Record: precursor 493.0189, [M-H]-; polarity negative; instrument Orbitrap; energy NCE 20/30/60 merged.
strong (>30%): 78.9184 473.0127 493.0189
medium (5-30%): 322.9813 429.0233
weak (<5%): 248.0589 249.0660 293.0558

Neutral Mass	494.0277
Precursor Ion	C24H15BrFN2O4-
Diagnostic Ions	78.9184 = bromide
Formula	C24H16BrFN2O4
Rdbe	17
Groups	carboxylic acid; amide; benzene ring; aryl fluoride; aryl bromide
Smiles	O=C(O)Cc1ccc2oc(-c3ccc(NC(=O)C=Cc4ccc(Br)cc4)c(F)c3)nc2c1
